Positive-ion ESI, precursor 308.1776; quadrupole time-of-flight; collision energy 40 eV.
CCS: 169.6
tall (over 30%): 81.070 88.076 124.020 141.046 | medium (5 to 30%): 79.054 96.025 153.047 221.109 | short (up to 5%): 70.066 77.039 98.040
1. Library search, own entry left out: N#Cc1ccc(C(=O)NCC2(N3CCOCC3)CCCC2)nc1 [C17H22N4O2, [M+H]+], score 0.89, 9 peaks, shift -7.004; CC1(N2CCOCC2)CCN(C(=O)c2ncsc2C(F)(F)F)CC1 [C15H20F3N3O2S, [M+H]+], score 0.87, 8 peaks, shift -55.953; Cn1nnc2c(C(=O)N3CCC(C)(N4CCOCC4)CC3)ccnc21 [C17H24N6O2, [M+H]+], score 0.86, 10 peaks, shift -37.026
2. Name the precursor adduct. [M+H]+
3. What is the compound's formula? C16H22FN3O2
4. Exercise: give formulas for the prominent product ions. 221.109 C12H14FN2O+, 153.047 C7H6FN2O+, 141.046 C6H6FN2O+, 124.020 C6H3FNO+, 96.025 C5H3FN+, 88.076 C4H10NO+, 81.070 C6H9+, 79.054 C6H7+
5. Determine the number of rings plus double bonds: 7
6. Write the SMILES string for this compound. n1ccc(C(=O)NCC2(N3CCOCC3)CCCC2)c(F)c1
7. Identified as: 3-fluoro-N-{[1-(morpholin-4-yl)cyclopentyl]methyl}pyridine-4-carboxamide
